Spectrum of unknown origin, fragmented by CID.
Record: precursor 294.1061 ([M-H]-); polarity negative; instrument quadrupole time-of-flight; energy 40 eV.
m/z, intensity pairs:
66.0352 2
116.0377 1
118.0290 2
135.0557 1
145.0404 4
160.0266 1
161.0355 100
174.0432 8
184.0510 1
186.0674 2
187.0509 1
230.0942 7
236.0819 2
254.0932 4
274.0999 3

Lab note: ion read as [M-H]-, so M = 294.1061 + 1.0073 = 295.1134 Da.
10 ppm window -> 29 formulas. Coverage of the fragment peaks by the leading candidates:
C14H15F2N3O2 +0.5 ppm, 93%
C6H17ClF3N7O -0.5 ppm, 83%
C9H13N9O3 -2.6 ppm, 84%
Peak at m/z 230.0942: consistent with C12H12N3O2- from C14H15F2N3O2, impossible for C9H13N9O3.
The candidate C14H15F2N3O2 wins on explained fragment intensity; error +0.5 ppm, RDBE 8.
The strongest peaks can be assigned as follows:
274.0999 C14H13FN3O2-, loss of hydrogen fluoride (FH)
254.0932 C14H12N3O2-, loss of F2H2
230.0942 C12H12N3O2-, loss of C2H2F2
145.0404 C8H5N2O-, loss of C6H9F2NO
Structural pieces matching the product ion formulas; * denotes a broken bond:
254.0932 *C1(*)CC(Nc2nc3ccccc3c(=O)n2CCO)C1
145.0404 *c1nc2ccccc2c(=O)n1*
Assigned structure C1(F)(F)CC(Nc2nc3ccccc3c(=O)n2CCO)C1; molecular formula C14H15F2N3O2.
